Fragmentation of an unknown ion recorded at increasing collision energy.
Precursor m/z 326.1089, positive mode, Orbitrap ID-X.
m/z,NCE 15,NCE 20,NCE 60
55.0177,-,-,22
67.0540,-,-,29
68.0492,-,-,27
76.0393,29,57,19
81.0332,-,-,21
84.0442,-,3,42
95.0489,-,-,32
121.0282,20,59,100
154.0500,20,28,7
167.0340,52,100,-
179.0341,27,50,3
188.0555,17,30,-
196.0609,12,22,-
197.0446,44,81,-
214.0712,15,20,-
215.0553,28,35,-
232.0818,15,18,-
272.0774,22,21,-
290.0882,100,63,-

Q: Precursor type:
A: [M+H]+
Q: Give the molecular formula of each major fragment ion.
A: 290.0882 C11H16NO8+, 272.0774 C11H14NO7+, 232.0818 C9H14NO6+, 215.0553 C9H11O6+, 214.0712 C9H12NO5+, 197.0446 C9H9O5+, 196.0609 C9H10NO4+, 188.0555 C7H10NO5+
Q: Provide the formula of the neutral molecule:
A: C11H19NO10
Q: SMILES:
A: O=C(CO)NC1C(O)CC(O)(C(=O)O)OC1C(O)C(O)CO
Q: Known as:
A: 3,5-Dideoxy-5-((Hydroxyacetyl)amino)-D-glycero-D-galacto-2-nonulosonic Acid
